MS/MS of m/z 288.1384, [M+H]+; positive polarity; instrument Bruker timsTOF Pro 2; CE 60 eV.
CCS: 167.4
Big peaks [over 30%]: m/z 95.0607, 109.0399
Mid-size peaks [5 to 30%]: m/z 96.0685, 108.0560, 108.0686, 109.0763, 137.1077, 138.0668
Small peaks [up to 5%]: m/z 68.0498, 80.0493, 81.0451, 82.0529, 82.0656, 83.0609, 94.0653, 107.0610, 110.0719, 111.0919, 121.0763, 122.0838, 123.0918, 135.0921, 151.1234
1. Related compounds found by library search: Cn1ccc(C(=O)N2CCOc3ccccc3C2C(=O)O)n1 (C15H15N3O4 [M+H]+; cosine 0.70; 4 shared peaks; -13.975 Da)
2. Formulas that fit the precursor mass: C12H18F5NO (+0.9 ppm), C12H21N3O3S (+2.7 ppm), C15H17F4N (+4.9 ppm), C13H14FN7 (+5.8 ppm), C9H19F2N3O5 (+6.4 ppm); 26 CHNOPSFCl formulas within 10 ppm
3. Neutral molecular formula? C12H21N3O3S
4. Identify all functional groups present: amide; sulfone; pyrazole
5. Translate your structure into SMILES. CCn1nc(C)cc1C(=O)NC(C)CS(=O)(=O)CC
